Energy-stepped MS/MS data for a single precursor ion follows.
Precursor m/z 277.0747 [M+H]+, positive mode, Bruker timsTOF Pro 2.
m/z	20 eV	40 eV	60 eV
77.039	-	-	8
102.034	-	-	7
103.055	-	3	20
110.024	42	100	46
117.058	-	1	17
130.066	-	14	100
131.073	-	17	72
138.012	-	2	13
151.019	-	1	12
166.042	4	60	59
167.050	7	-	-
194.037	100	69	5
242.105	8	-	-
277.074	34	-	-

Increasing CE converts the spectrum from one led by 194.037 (C10H9ClNO+) to one led by 130.066 (C9H8N+).
{"fragments": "194.037 C10H9ClNO+, 166.042 C9H9ClN+, 138.012 C7H5ClN+, 131.073 C9H9N+, 130.066 C9H8N+, 117.058 C8H7N+, 110.024 C5H4NO2+, 103.055 C8H7+", "formula": "C14H13ClN2O2", "smiles": "Cc1cc(C(=O)N2CCCc3cccc(Cl)c32)no1"}
